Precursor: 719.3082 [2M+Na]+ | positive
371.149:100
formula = C20H20N4O2
rdbe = 13
instrument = Bruker timsTOF Pro 2
collision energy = 40 eV
ccs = 252.7
